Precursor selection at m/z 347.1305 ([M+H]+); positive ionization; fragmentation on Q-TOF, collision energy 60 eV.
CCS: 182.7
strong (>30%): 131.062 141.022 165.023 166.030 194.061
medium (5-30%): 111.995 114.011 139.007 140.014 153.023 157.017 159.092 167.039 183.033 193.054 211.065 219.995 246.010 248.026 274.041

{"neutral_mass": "346.1230", "precursor_ion": "C14H24ClN4O2S+", "fragments": "274.041 C10H13ClN3O2S+, 114.011 C5H5ClN+, 111.995 C5H3ClN+", "formula": "C14H23ClN4O2S", "rdbe": "5", "groups": "tertiary amine, aniline nitrogen, sulfonamide, pyridine, piperidine, aryl chloride", "smiles": "O=S(=O)(c1cnc(NCC)c(Cl)c1)N1CCCC(N(C)C)C1"}
